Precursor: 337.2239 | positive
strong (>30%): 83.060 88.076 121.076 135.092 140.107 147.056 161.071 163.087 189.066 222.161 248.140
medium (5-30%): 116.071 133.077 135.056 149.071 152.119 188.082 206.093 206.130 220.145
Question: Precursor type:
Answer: [M+H]+
Question: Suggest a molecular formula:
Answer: C17H28N4O3
Question: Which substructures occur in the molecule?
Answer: amide; lactam; alcohol; imidazole
Question: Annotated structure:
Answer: CCCN1C(=O)CCC(C(=O)N(CC)CCO)C1c1cncn1C
Question: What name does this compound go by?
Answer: (2R,3R)-N-ethyl-N-(2-hydroxyethyl)-2-(1-methyl-1H-imidazol-5-yl)-6-oxo-1-propylpiperidine-3-carboxamide
Question: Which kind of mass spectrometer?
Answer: Bruker timsTOF Pro 2
Question: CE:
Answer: 40 eV
Question: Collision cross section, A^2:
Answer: 180.9
